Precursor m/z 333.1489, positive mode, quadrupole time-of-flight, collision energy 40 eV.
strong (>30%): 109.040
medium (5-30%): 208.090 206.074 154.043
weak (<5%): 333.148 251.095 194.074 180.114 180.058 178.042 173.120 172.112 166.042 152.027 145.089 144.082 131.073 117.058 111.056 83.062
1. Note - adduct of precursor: [M+H]+
2. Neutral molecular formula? C17H21ClN4O
3. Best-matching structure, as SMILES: Cc1ccc(Cl)cc1N1CCC(CNC(=O)c2ccnn2C)C1
4. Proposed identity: N-{[1-(5-chloro-2-methylphenyl)pyrrolidin-3-yl]methyl}-1-methyl-1H-pyrazole-5-carboxamide
